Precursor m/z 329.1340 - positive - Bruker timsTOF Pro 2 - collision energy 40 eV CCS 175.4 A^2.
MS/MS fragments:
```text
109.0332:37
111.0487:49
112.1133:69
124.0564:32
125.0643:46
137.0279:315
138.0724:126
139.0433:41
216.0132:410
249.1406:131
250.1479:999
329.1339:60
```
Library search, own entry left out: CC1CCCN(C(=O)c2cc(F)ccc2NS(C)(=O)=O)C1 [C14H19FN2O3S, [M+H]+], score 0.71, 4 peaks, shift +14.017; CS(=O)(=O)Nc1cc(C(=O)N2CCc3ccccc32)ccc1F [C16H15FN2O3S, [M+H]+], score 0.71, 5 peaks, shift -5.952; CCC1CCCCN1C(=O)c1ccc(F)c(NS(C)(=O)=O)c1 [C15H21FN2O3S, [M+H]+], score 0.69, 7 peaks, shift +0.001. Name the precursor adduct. [M+H]+. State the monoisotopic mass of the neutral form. 328.1257. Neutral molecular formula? C15H21FN2O3S. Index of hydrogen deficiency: 6. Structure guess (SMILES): CC1CCCN(C(=O)c2ccc(F)c(NS(C)(=O)=O)c2)CC1.
